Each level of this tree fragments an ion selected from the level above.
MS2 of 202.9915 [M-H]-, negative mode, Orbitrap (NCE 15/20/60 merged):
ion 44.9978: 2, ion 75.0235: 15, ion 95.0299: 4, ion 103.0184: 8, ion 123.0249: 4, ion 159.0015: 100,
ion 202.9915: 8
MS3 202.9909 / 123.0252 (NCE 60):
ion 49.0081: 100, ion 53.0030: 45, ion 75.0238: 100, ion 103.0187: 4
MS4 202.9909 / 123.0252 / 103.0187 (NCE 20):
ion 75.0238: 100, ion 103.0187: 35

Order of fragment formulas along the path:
C8H5ClFO3-, minus CHClO2 gives C7H4FO-, minus FH gives C7H3O-
formula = C8H6ClFO3
smiles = O=C(O)C(O)c1ccc(Cl)cc1F
